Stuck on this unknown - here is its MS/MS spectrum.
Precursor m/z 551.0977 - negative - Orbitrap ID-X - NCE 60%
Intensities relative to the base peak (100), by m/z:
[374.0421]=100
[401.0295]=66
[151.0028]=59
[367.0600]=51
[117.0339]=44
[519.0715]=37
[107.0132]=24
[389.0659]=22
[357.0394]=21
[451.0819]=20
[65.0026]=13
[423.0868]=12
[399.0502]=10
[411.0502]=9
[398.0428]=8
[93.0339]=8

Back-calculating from [M-H]-, 551.0977 + 1.0073 yields a neutral mass of 552.1050 Da.
392 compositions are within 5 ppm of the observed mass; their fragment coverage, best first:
C17H23F3N2O15 -0.1 ppm, 100%
C26H21ClN4O8 +0.3 ppm, 100%
C21H18F2N6O10 -0.5 ppm, 100%
C31H20O10 -1.2 ppm, 100%
Equal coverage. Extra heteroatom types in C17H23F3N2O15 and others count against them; C31H20O10 stands (-1.2 ppm, RDBE 22).
Fragment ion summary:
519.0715 C30H15O9-, loss of methanol (CH4O)
411.0502 C24H11O7-, loss of C7H8O3
399.0502 C23H11O7-, loss of C8H8O3
398.0428 C23H10O7-, loss of C8H9O3
357.0394 C21H9O6-, loss of C10H10O4
151.0028 C7H3O4-, loss of C24H16O6; flavonoid A-ring RDA ion (1,3A-)
117.0339 C8H5O-, loss of C23H14O9
93.0339 C6H5O-, loss of C25H14O9
Pieces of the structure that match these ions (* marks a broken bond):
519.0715 *c1ccc(-c2cc(=O)c3c(O)cc(O)cc3o2)cc1-c1c(O)cc(O)c2c(=O)cc(-c3ccc(O)cc3)oc12
357.0394 *Oc1ccc(*)cc1-c1c(O)cc(O)c2c(=O)cc(-c3ccc(O)cc3)oc12
93.0339 *c1ccc(O)cc1
Which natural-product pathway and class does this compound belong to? Shikimates and Phenylpropanoids > Flavonoids
Here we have Bilobetin, C31H20O10, whose SMILES is COc1ccc(-c2cc(=O)c3c(O)cc(O)cc3o2)cc1-c1c(O)cc(O)c2c(=O)cc(-c3ccc(O)cc3)oc12.
